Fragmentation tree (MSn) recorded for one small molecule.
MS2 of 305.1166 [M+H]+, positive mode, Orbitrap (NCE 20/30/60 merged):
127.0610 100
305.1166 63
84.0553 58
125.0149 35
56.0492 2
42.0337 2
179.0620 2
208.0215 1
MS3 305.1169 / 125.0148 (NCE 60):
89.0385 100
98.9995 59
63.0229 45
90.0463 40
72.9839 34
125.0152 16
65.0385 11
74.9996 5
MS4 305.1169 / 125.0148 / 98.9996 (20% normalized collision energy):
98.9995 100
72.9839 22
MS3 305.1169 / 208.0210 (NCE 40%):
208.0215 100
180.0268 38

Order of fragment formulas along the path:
C15H18ClN4O+, minus C8H12N4O gives C7H6Cl+, minus C2H2 gives C5H4Cl+
Composition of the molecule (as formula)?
C15H17ClN4O
In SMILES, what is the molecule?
Cn1nncc1C(=O)NC(c1ccc(Cl)cc1)C1CCC1
